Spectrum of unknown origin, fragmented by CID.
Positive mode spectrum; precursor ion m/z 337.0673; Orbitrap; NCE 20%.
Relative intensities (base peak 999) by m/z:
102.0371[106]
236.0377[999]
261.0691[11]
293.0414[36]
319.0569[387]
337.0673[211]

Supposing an [M+H]+ ion, M works out to 337.0673 - 1.0073 = 336.0600 Da.
A 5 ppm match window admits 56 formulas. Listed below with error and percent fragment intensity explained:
C15H16N2O3S2 -0.6 ppm, 100%
C9H15F3N2O6S -0.8 ppm, 100%
C13H10F2N6OS -1.4 ppm, 100%
Fragment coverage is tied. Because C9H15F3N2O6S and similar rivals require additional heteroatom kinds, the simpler C15H16N2O3S2 is chosen (-0.6 ppm; RDBE 9).
Consistent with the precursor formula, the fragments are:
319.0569 C15H15N2O2S2+, loss of water (H2O)
293.0414 C13H13N2O2S2+, loss of C2H4O
102.0371 C4H8NS+, loss of C11H9NO3S
Cleavage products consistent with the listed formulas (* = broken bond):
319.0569 *[S+]1CCN(C(=O)c2csc(-c3ccc(OC)cc3)n2)CC1
102.0371 *N1CC[S+](*)CC1
Structure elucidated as COc1ccc(-c2nc(C(=O)N3CC[S+]([O-])CC3)cs2)cc1; its formula is C15H16N2O3S2.
